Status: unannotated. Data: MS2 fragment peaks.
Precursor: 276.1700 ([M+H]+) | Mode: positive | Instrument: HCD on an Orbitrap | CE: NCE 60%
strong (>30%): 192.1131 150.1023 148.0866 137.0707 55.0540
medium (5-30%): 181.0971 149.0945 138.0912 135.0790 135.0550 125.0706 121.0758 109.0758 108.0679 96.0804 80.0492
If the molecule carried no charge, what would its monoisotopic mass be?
275.1634
Which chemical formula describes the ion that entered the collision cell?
C15H22N3O2+
Main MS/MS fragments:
192.1131 C10H14N3O+; 150.1023 C8H12N3+; 148.0866 C8H10N3+; 137.0707 C7H9N2O+; 55.0540 C4H7+
m/z 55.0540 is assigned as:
C4H7+
Which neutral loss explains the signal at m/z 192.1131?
C5H8O
Proposed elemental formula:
C15H21N3O2
Unsaturation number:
7
What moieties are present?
amide, aniline nitrogen, pyridine, morpholine
Propose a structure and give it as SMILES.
CN(C(=O)CC1CC1)c1ccc(N2CCOCC2)nc1
